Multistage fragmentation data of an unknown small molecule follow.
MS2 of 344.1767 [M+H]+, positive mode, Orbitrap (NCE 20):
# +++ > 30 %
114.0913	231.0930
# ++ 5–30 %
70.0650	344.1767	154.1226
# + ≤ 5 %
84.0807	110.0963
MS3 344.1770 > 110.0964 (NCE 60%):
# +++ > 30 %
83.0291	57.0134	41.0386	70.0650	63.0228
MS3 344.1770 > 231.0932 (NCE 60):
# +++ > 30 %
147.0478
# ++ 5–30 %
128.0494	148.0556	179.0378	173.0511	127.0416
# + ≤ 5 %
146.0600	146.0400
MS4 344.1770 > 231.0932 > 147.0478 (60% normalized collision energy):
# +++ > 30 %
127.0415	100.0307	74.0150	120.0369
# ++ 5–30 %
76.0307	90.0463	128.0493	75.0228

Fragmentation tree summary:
C19H23FN3O2+ -(C12H11FN2O2)-> C7H12N+
C19H23FN3O2+ -(C6H11NO)-> C13H12FN2O+ -(C4H6NO)-> C9H6FN+
1. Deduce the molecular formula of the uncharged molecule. C19H22FN3O2
2. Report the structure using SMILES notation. O=C(NCC1CCN1C1CCOCC1)c1cc(F)c2ncccc2c1
